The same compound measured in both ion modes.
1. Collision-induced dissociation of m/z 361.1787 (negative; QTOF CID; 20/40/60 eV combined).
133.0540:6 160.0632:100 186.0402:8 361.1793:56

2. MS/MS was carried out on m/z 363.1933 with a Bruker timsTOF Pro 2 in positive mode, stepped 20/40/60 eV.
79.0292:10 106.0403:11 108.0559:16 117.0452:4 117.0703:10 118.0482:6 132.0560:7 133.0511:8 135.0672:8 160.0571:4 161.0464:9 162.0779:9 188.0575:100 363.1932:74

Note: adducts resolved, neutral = 362.1860 from 361.1787 as [M-H]-, 362.1860 from 363.1933 as [M+H]+.
1. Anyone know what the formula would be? C20H22N6O
2. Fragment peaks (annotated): from the [M+H]+ precursor, 188.0575 C8H6N5O+, 162.0779 C7H8N5+, 133.0511 C6H5N4+, 117.0703 C9H9+, 79.0292 C4H3N2+
3. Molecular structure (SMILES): O=C(NCC1CCc2ccccc2CC1)Nc1cnn(-c2ncccn2)c1
4. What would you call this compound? 3-[1-(pyrimidin-2-yl)-1H-pyrazol-4-yl]-1-({6,7,8,9-tetrahydro-5H-benzo[7]annulen-7-yl}methyl)urea
